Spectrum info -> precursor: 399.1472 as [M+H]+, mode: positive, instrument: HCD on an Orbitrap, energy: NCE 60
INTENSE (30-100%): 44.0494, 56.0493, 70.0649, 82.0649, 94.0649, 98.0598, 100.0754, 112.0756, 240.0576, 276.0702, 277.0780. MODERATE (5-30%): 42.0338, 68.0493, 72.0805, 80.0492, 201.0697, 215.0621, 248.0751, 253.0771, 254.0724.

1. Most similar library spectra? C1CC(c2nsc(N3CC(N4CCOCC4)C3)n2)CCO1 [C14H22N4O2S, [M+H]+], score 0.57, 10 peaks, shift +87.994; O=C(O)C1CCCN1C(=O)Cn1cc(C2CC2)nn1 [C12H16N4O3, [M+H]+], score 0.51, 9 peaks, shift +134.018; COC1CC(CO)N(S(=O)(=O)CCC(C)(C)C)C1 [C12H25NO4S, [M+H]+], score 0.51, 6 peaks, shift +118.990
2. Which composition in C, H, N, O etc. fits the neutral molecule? C20H19FN4O4
3. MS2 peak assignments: 240.0576 C13H7FN3O+; 98.0598 C5H8NO+; 56.0493 C3H6N+
4. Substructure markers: 70.0649 = pyrrolinium (proline/pyrrolidine immonium)
5. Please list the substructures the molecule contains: carboxylic acid, secondary amine, aniline nitrogen, nitrile, benzene ring, pyridine, morpholine
6. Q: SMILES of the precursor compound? N#Cc1c(N2CC3NCCOC3C2)c(F)cc2c(=O)c(C(=O)O)cn(C3CC3)c12
7. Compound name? Finafloxacin
